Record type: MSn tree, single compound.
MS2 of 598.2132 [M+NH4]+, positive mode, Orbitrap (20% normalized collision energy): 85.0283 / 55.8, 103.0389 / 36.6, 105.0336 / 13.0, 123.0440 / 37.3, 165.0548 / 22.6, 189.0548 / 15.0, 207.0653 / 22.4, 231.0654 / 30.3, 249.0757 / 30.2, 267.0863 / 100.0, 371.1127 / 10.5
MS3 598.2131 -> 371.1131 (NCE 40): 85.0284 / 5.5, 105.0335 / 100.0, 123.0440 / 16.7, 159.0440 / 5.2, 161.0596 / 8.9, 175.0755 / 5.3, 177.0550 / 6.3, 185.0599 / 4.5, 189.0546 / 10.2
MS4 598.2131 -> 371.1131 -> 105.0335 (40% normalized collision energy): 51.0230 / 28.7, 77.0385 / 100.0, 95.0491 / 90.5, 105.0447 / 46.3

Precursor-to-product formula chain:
C27H36NO14+ -(C7H17NO7)-> C20H19O7+ -(C13H14O6)-> C7H5O+
Provide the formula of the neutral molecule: C27H32O14
Give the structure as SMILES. c1(O)ccc(OC2OC(COC(=O)c3ccccc3)C(O)C(O)C2O)c(COC(=O)C2(O)C(O)CCC(O)C2O)c1
